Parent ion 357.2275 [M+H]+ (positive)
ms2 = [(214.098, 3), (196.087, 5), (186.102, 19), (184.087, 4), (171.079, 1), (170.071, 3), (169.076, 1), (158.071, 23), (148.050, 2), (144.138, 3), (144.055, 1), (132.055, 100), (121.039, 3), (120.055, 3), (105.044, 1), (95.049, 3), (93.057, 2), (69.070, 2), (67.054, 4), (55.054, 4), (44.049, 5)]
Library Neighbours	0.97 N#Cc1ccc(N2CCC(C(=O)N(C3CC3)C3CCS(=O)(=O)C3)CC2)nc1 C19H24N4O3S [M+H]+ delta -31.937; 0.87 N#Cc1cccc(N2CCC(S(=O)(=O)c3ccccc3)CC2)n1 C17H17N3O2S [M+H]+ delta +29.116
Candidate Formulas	C15H28F4N4O (+0.8 ppm), C10H26F2N10O2 (-1.7 ppm), C20H28N4O2 (-2.8 ppm), C12H30ClFN8O (-3.6 ppm); 20 CHNOPSFCl formulas within 5 ppm
Formula	C20H28N4O2
Smiles	CC(C)C1CN(C(=O)C2CCN(c3ccc(C#N)cn3)CC2)CCCO1
Instrument	Orbitrap ID-X
Collision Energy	60% (normalized)
